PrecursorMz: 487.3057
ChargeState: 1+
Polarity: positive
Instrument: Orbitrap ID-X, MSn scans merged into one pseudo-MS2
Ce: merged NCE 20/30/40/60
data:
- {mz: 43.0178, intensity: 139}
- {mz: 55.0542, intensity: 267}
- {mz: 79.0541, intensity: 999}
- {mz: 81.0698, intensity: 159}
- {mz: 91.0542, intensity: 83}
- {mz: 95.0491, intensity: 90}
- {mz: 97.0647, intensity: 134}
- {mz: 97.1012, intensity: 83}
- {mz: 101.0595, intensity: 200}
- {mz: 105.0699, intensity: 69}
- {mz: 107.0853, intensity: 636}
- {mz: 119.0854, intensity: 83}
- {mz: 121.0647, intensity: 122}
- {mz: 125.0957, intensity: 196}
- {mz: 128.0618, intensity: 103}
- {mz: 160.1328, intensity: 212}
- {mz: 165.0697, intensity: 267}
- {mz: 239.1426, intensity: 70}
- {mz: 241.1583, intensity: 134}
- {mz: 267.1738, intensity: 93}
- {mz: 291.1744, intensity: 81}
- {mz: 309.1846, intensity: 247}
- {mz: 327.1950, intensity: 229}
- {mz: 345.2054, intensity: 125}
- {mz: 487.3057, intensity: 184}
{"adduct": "[M+H]+", "neutral_mass": "486.2981", "candidate_formulas": "C29H42O6 (+0.6 ppm), C22H48ClN2O5P (-1.1 ppm), C21H46N2O8S (+1.9 ppm), C21H40FN8O2P (-2.4 ppm), C24H43ClF4N2O (-3.3 ppm); 57 CHNOPSFCl formulas within 5 ppm", "formula": "C29H42O6", "fragments": "107.0853 C8H11+; 79.0541 C6H7+; 55.0542 C4H7+", "rdbe": "9", "smiles": "CC12CCC(=O)C=C1CCC1C2C(O)CC2(C)C1CCC2(O)C(=O)COC(=O)CCC1CCCC1", "name": "Hydrocortisone cypionate"}
